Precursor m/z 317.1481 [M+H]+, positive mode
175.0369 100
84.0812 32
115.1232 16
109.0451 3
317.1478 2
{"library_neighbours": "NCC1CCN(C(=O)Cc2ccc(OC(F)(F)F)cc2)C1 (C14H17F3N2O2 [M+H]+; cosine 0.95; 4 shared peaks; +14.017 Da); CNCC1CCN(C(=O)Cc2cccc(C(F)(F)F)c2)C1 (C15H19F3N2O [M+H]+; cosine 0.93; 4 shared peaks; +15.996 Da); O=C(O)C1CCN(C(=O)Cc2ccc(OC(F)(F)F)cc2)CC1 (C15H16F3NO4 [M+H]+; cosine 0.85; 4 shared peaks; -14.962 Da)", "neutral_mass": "316.1399", "candidate_formulas": "C16H23F2O2P (+1.4 ppm), C10H25FN4O2S2 (+1.7 ppm), C13H24F3O3P (-2.2 ppm), C15H19F3N2O2 (+3.0 ppm); 43 CHNOPSFCl formulas within 10 ppm", "formula": "C15H19F3N2O2", "fragments": "175.0369 C8H6F3O+, 115.1232 C6H15N2+, 84.0812 C5H10N+", "groups": "amide; secondary amine; benzene ring; pyrrolidine; trifluoromethyl", "smiles": "CNCC1CCN(C(=O)Cc2ccc(OC(F)(F)F)cc2)C1", "name": "1-{3-[(methylamino)methyl]pyrrolidin-1-yl}-2-[4-(trifluoromethoxy)phenyl]ethan-1-one", "instrument": "Bruker timsTOF Pro 2", "collision_energy": "40 eV"}
